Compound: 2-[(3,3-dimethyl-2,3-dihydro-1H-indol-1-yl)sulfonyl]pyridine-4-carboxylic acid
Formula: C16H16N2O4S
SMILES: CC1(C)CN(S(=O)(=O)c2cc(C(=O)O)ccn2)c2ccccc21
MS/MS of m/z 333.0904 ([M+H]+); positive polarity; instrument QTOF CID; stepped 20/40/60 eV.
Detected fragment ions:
117.058 13
132.081 100 C9H10N+
146.097 2 C10H12N+
147.105 69 C10H13N+
213.066 2
269.129 9
